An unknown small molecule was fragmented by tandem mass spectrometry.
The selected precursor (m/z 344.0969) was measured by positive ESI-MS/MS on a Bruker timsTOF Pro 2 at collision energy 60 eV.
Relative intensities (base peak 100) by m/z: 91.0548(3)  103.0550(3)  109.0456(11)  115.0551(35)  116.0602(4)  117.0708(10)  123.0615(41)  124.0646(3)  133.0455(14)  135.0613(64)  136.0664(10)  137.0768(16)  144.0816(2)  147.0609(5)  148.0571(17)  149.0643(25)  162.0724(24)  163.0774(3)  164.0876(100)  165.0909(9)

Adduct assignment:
[M+H]+
From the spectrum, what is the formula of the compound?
C18H15ClFN3O
Putative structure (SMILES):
Fc1ccc2c(c1)CN(Cc1nc(-c3cccc(Cl)c3)no1)CC2
